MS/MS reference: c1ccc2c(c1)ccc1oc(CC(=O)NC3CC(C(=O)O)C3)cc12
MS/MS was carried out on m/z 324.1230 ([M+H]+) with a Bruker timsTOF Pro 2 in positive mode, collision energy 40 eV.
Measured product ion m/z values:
{"peak_mz": [181.066, 153.071, 98.061, 209.061, 152.062],
 "intensity": [100, 20, 16, 8, 4],
 "assignment": ["C13H9O+", "C12H9+", "C5H8NO+", "C14H9O2+", "C12H8+"]}
Collision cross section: 174.2
